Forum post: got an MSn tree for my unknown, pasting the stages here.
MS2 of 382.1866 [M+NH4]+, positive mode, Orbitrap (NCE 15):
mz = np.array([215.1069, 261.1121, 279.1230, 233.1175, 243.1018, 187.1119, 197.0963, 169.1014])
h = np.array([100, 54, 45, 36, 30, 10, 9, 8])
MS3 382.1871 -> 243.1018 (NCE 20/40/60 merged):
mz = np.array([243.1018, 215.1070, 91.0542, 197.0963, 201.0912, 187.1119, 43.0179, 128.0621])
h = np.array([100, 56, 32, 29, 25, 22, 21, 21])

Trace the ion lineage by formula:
C19H28NO7+ -(C4H13NO4)-> C15H15O3+
{"formula": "C19H24O7", "smiles": "CC(=C)C(=O)OC1CC(C)(O)C(=O)CC(O)C(C)=CC2OC(=O)C(=C)C21"}
